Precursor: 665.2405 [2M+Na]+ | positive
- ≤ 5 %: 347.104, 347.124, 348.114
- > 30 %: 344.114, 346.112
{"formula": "C16H20ClN3O2", "instrument": "Bruker timsTOF Pro 2", "collision_energy": "stepped 20/40/60 eV", "ccs": "233.5"}
